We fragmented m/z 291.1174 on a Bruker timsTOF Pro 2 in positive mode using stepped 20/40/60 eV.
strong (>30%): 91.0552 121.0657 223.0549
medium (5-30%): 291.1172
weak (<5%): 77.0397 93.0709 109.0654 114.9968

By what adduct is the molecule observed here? [M+H]+
Monoisotopic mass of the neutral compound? 290.1089
Which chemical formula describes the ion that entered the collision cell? C15H19N2O2S+
Key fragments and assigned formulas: 223.0549 C10H11N2O2S+, 121.0657 C8H9O+, 91.0552 C7H7+
m/z 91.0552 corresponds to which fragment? C7H7+
Which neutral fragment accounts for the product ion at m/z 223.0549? C5H8
Notable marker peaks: 91.0552 = benzyl/tropylium
Formula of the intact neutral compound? C15H18N2O2S
In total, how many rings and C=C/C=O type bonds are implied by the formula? 8
What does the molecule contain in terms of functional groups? methoxy; thioether; benzene ring
Tentative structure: COc1ccccc1Cc1nnc(SC2CCCC2)o1
